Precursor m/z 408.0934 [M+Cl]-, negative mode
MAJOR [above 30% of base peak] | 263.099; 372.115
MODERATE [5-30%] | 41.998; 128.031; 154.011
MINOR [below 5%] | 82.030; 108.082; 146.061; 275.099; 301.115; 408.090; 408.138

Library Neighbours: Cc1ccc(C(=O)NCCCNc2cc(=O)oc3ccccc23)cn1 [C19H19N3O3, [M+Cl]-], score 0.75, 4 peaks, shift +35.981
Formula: C19H17F2N3O3
Precursor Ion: C19H17ClF2N3O3-
Smiles: C#CCNC(=O)C(=O)c1c(C)c(C(=O)Nc2ccc(F)c(F)c2)n(C)c1C
Name: GLP-26
Instrument: Orbitrap ID-X, MSn scans merged into one pseudo-MS2
Collision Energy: merged NCE 15/20/40/60
